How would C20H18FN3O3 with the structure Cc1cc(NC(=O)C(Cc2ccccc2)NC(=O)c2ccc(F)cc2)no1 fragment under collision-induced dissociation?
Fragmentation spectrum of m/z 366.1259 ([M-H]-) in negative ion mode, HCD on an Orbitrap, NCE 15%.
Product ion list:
m/z 97.0399 (I 36) m/z 177.0457 (I 12) m/z 227.0811 (I 2) m/z 233.0590 (I 2) m/z 268.0761 (I 24) m/z 324.1134 (I 100) m/z 366.1237 (I 14)
